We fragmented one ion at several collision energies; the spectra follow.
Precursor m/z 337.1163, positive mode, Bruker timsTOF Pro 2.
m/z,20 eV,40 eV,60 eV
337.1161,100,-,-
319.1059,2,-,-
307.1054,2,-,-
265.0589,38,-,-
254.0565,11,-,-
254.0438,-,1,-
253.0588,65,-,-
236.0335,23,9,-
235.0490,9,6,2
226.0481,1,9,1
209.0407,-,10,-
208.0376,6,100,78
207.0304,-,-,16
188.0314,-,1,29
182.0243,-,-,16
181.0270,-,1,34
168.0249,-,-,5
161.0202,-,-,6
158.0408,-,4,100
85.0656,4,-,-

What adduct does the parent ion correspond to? [M+H]+. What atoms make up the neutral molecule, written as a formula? C17H15F3N2O2. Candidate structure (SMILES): C1CC(NC(=O)c2ccc(-c3ccc(F)c(F)c3F)cn2)CCO1.
